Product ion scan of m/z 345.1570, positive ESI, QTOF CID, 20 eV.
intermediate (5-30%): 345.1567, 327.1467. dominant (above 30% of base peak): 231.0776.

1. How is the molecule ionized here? [M+H]+
2. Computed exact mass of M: 344.1485
3. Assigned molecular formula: C17H20N4O4
4. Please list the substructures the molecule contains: amide, lactam, benzene ring
5. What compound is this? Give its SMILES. C(C)c1nc(COc2ccc(C(=O)NC3CCN(C)C3=O)cc2)no1
